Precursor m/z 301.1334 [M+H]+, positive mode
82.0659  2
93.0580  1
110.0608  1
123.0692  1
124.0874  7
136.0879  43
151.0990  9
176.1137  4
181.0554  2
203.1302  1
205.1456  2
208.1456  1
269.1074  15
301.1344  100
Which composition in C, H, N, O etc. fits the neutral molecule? C12H20N4O3S. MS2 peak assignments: 269.1074 C11H17N4O2S+, 151.0990 C7H11N4+, 136.0879 C7H10N3+, 124.0874 C6H10N3+. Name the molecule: 1-(methoxymethyl)-N-({5H,6H,7H,8H-[1,2,4]triazolo[4,3-a]pyridin-3-yl}methyl)cyclopropane-1-sulfonamide. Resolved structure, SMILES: C1CCCn2c1nnc2CNS(=O)(=O)C1(COC)CC1. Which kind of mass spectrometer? Bruker timsTOF Pro 2. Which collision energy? stepped 20/40/60 eV. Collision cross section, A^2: 165.8.
